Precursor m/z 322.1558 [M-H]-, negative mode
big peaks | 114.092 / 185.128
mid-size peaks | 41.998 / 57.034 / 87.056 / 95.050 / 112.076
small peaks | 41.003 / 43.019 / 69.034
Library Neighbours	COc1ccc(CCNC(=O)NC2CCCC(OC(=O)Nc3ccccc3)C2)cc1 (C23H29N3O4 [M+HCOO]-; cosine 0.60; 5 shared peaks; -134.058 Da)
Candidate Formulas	C11H25N5O4S (+1.1 ppm), C14H22ClN7 (+1.7 ppm), C12H18FN9O (+3.8 ppm), C16H22FN3O3 (-4.5 ppm); 14 CHNOPSFCl formulas within 5 ppm
Formula	C16H22FN3O3
Diagnostic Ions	41.998 = cyanate
Rdbe	7
Smiles	CCNC(=O)NC1CCCC(OC(=O)Nc2ccc(F)cc2)C1
Instrument	Orbitrap ID-X, MSn scans merged into one pseudo-MS2
Collision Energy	stepped or merged NCE 15/20/40/60
